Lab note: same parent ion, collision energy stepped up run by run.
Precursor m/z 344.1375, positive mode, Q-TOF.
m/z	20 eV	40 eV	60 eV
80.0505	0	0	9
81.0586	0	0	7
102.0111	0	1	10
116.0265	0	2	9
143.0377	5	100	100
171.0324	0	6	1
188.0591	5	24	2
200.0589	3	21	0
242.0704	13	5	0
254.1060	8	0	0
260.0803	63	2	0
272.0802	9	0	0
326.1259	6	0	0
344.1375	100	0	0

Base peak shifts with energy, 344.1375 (C15H23ClN3O4+) first, then 143.0377 (C6H8ClN2+) at the top of the ramp.
ADDUCT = [M+H]+
FORMULA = C15H22ClN3O4
SMILES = Cc1nn(CC(=O)N(CCC(=O)O)C2CCOCC2)c(C)c1Cl
NAME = 3-[2-(4-chloro-3,5-dimethyl-1H-pyrazol-1-yl)-N-(oxan-4-yl)acetamido]propanoic acid
